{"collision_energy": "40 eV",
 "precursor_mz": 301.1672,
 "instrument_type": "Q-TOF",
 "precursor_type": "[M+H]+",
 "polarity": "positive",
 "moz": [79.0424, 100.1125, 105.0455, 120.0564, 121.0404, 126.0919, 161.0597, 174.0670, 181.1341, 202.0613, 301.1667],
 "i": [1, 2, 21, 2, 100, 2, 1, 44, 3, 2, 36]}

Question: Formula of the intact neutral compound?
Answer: C16H20N4O2
Question: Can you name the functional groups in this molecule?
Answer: amide; pyridine; piperidine
Question: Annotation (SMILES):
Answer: CC1CCCN(C(=O)CCc2nc(-c3ccncc3)no2)C1
Question: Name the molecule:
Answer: 1-(3-methylpiperidin-1-yl)-3-[3-(pyridin-4-yl)-1,2,4-oxadiazol-5-yl]propan-1-one
